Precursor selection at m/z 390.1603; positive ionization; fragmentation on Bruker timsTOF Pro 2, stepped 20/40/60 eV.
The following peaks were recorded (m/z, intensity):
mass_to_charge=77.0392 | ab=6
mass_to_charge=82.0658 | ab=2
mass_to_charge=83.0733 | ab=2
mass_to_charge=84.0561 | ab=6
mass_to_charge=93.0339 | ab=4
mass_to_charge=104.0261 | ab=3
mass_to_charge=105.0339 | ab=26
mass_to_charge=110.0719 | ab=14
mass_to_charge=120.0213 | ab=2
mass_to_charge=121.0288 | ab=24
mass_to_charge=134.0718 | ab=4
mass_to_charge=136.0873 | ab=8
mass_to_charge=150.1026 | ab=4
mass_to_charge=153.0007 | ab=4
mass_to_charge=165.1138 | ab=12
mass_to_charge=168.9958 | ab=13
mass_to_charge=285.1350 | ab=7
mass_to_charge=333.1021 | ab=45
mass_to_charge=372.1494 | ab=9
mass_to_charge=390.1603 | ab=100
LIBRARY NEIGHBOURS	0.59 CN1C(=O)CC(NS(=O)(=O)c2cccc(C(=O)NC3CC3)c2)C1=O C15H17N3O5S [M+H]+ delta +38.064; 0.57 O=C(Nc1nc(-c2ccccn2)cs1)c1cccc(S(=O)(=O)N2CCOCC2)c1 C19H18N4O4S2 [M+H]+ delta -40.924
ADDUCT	[M+H]+
FORMULA	C18H23N5O3S
RDBE	10
GROUPS	amide, sulfonamide, benzene ring, piperidine
SMILES	Cn1cnnc1C1CCCN(S(=O)(=O)c2cccc(C(=O)NC3CC3)c2)C1
